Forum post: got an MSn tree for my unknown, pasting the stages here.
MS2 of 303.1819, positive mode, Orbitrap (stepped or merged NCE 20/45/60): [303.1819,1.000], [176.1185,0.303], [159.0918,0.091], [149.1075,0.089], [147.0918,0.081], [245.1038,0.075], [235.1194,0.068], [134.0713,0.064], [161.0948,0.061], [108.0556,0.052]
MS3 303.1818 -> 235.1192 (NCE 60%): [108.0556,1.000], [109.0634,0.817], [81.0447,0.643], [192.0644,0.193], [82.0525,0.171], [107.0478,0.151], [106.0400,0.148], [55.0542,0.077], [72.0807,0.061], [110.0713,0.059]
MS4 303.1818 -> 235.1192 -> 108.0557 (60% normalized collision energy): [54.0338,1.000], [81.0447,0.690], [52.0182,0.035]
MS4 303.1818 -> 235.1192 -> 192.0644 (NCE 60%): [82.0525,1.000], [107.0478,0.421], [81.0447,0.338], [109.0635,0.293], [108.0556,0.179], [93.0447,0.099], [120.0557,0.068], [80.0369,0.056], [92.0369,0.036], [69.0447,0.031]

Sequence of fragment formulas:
C16H23N4O2+ -(C5H8)-> C11H15N4O2+ -(C6H9NO2)-> C5H6N3+
C16H23N4O2+ -(C5H8)-> C11H15N4O2+ -(C3H7)-> C8H8N4O2+
Adduct	[M+H]+
Formula	C16H22N4O2
Np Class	Alkaloids > Histidine alkaloids
Smiles	C=CC(C)(C)c1[nH]cnc1C=C1NC(=O)C(C(C)C)NC1=O
Name	Aurantiamine
Main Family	Trichocomaceae
